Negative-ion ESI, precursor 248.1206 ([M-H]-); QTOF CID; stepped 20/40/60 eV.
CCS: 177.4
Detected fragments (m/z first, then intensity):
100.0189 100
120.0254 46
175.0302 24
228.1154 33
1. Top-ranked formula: C13H16FN3O
2. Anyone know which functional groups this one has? amide; aniline nitrogen; nitrile; benzene ring; aryl fluoride
3. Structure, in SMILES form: CCC(C)NC(=O)CNc1ccc(C#N)cc1F
